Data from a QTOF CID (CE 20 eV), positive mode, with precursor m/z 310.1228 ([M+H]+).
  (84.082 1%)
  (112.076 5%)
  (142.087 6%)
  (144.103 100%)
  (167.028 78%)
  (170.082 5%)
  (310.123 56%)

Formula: C14H19N3O3S
Precursor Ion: C14H20N3O3S+
Rdbe: 7
Smiles: COC(=O)C1CCCN(C(=O)Nc2ccc(SC)cn2)C1
